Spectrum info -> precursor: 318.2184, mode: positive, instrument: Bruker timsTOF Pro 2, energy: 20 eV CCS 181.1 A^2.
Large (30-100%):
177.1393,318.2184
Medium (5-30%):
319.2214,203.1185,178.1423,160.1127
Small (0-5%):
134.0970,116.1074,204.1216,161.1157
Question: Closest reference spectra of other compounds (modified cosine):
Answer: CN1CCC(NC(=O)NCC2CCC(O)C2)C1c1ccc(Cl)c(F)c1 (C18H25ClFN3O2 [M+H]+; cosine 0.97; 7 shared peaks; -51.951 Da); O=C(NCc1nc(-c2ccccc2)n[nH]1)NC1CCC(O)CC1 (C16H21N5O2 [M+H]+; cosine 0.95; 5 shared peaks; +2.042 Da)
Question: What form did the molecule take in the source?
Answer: [M+H]+
Question: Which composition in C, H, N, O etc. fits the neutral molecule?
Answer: C18H27N3O2
Question: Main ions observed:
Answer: 203.1185 C12H15N2O+; 177.1393 C11H17N2+; 160.1127 C11H14N+; 134.0970 C9H12N+
Question: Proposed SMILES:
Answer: C1CCCC(NC(=O)NC2CCN(C)C2c2ccccc2)C1O
